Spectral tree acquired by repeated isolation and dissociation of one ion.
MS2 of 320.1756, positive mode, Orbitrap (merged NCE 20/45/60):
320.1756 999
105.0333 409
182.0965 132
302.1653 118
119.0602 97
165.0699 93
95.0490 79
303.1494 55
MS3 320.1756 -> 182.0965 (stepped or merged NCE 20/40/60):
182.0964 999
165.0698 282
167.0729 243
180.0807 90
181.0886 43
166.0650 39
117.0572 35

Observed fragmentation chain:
C20H22N3O+ -(C7H10N2O)-> C13H12N+
{"adduct": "[M+H]+", "formula": "C20H21N3O", "smiles": "O=C(NNC1=NC2(CCCC2)Cc2ccccc21)c1ccccc1"}
